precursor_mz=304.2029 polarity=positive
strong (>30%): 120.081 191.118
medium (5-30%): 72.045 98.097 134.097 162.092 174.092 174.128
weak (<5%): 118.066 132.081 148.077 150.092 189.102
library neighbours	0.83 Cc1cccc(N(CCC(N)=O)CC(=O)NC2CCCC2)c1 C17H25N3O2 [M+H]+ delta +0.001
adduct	[M+H]+
formula	C17H25N3O2
smiles	Cc1cccc(N(CCC(N)=O)CC(=O)N(C)CC2CC2)c1
instrument	Bruker timsTOF Pro 2
collision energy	40 eV
ccs	175.6
